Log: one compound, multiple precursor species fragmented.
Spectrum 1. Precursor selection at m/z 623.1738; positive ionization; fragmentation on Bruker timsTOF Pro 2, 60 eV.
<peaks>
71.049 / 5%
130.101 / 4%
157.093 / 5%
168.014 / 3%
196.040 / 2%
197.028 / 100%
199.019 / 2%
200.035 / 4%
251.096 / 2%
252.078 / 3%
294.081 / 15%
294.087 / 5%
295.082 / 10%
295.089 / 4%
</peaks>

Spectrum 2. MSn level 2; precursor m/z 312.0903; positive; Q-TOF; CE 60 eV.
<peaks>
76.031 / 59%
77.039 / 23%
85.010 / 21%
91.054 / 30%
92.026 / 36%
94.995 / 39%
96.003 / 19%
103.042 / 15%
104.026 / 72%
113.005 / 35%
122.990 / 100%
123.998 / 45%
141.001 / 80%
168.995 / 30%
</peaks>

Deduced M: 311.0833 from 623.1738 as [2M+H]+, 311.0830 from 312.0903 as [M+H]+.
FORMULA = C14H17NO5S
FRAGMENTS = from the [2M+H]+ precursor, 294.081 C14H16NO4S+; 197.028 C9H9O3S+; 71.049 C4H7O+
NAME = (1s,3s)-3-[3-(ethanesulfonyl)benzamido]cyclobutane-1-carboxylic acid
SMILES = CCS(=O)(=O)c1cccc(C(=O)NC2CC(C(=O)O)C2)c1
